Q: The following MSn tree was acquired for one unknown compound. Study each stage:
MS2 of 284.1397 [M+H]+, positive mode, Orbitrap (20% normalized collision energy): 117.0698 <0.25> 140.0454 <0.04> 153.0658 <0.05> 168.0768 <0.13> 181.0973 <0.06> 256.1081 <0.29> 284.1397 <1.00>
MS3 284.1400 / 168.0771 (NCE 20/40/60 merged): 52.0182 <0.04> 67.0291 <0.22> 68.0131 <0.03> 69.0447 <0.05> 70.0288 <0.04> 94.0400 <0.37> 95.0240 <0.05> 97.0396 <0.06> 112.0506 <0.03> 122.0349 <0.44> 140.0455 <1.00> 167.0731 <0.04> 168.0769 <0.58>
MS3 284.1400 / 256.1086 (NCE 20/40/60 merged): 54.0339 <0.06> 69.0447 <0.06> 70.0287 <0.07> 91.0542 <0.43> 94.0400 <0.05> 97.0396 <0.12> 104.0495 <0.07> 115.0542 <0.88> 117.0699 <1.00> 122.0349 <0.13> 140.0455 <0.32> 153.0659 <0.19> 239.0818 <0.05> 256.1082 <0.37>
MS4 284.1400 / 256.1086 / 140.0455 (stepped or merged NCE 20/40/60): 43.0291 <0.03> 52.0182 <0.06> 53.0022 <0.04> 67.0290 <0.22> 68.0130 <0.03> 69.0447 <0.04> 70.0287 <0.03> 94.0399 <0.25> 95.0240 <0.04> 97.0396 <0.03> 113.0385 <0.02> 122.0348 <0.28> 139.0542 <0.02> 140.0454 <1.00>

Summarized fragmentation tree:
C16H18N3O2+, minus C9H8 gives C7H10N3O2+
C16H18N3O2+, minus C2H4 gives C14H14N3O2+, minus C9H8 gives C5H6N3O2+
1. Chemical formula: C16H17N3O2
2. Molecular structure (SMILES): CCOC(=O)c1cnc(NC2(c3ccccc3)CC2)nc1
